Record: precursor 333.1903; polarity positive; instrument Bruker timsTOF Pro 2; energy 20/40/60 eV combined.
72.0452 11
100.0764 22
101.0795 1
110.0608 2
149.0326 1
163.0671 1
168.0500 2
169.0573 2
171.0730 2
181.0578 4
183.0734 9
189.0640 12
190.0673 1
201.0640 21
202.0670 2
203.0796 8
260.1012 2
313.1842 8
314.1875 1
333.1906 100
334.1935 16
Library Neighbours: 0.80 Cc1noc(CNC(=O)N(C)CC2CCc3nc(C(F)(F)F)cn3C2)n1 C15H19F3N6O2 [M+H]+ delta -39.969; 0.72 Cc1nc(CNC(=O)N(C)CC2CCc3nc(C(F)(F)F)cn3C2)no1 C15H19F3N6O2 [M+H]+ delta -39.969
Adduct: [M+H]+
Neutral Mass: 332.1824
Candidate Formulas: C15H23F3N4O (+1.9 ppm), C12H25ClN8O (-2.9 ppm), C17H24N4O3 (-5.5 ppm); 28 CHNOPSFCl formulas within 10 ppm
Formula: C15H23F3N4O
Groups: urea; imidazole; trifluoromethyl
Smiles: CCN(CC)C(=O)N(C)CC1CCc2nc(C(F)(F)F)cn2C1
Name: 3,3-diethyl-1-methyl-1-{[2-(trifluoromethyl)-5H,6H,7H,8H-imidazo[1,2-a]pyridin-6-yl]methyl}urea
